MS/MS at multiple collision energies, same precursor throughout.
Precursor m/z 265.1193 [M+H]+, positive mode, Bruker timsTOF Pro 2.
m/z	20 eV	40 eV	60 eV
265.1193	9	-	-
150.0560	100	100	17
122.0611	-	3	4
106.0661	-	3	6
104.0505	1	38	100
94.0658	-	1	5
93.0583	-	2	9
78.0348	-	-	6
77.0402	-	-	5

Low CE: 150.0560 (C8H8NO2+) most intense. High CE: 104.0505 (C7H6N+) most intense.
FORMULA	C13H16N2O4
SMILES	O=C(NC(Cc1ccncc1)C(=O)O)C1CCOC1
